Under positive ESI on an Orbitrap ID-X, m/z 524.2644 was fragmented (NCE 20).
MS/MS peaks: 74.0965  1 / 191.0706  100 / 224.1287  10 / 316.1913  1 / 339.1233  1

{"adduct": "[M+H]+", "neutral_mass": "523.2570", "precursor_ion": "C30H38NO7+", "formula": "C30H37NO7", "rdbe": "13", "smiles": "CCN(CC)C(=O)CC(C)(C(=O)C=Cc1ccc(OC)c(OC)c1)C(=O)C=Cc1ccc(OC)c(OC)c1", "name": "TML-6"}
